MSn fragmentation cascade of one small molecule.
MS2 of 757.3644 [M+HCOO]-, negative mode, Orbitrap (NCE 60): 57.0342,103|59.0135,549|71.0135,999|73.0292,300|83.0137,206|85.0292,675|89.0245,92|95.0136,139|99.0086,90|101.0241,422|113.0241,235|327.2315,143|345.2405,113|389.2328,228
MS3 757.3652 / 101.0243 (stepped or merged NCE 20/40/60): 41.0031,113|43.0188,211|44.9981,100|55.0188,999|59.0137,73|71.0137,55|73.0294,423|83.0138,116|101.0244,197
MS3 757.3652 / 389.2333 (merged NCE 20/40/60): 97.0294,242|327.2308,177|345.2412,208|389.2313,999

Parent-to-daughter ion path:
C37H57O16-, minus C33H52O13 gives C4H5O3-
C37H57O16-, minus C14H24O11 gives C23H33O5-
1. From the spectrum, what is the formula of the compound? C36H56O14
2. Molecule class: Steroid lactones
3. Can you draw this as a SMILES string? COC1C(O)C(C)OC(OC2C(CO)OC(OC3CC(O)C4(C)C(CCC5C4CCC4(C)C(C6=CC(=O)OC6)CCC54O)C3)C(O)C2O)C1O
